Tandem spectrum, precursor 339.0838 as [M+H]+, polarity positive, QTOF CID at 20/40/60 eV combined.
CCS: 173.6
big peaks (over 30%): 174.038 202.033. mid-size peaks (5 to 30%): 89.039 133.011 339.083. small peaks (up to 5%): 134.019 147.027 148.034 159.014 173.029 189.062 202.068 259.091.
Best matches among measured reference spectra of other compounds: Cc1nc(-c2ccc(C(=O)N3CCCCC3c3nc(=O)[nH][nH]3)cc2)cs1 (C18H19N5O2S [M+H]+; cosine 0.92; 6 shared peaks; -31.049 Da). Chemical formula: C15H18N2O3S2. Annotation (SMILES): Cc1nc(-c2cccc(C(=O)NC(C)CS(C)(=O)=O)c2)cs1. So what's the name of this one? N-(1-methanesulfonylpropan-2-yl)-3-(2-methyl-1,3-thiazol-4-yl)benzamide.
